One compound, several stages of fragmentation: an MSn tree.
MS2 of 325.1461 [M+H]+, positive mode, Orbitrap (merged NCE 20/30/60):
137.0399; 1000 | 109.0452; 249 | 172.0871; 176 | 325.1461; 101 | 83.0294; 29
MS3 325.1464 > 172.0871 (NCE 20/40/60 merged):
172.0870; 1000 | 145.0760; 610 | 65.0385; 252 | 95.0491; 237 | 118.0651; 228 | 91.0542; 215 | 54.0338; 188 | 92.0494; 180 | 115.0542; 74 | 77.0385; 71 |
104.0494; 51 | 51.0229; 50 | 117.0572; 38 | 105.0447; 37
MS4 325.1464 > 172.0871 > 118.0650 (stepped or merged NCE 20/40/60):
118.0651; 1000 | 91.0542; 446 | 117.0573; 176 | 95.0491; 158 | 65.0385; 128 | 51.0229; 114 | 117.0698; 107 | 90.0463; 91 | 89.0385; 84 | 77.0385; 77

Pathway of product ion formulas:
C18H18FN4O+ -(C8H8FNO)-> C10H10N3+ -(C2H2N2)-> C8H8N+
FORMULA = C18H17FN4O
SMILES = Cc1cccc(C(=O)NCCc2cnn(-c3ccccc3)n2)c1F
